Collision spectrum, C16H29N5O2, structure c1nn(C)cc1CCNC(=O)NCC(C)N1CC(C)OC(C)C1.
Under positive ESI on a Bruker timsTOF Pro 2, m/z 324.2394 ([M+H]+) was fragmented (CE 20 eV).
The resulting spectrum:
156.139 6 C9H18NO+
173.166 19 C9H21N2O+
199.145 34 C10H19N2O2+
209.141 70 C10H17N4O+
324.240 100 C16H30N5O2+
Collision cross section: 174.1
